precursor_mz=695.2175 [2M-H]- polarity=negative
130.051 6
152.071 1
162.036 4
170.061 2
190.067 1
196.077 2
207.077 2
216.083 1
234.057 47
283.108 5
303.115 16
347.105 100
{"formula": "C17H17FN2O5", "fragments": "347.105 C17H16FN2O5-, 303.115 C16H16FN2O3-, 130.051 C5H8NO3-", "groups": "carboxylic acid, amide, benzene ring, morpholine, aryl fluoride", "smiles": "O=C(O)C1COCCN1C(=O)CCc1ncc(-c2ccccc2F)o1", "instrument": "Bruker timsTOF Pro 2", "collision_energy": "stepped 20/40/60 eV", "ccs": "242.2"}
